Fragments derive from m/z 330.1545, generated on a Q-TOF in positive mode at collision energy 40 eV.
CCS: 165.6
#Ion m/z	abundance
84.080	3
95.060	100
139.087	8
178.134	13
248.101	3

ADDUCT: [M+H]+
FORMULA: C14H18F3N5O
SMILES: Cn1nccc1CN1CCCCC1c1nnc(CC(F)(F)F)o1
NAME: 1-[(1-methyl-1H-pyrazol-5-yl)methyl]-2-[5-(2,2,2-trifluoroethyl)-1,3,4-oxadiazol-2-yl]piperidine
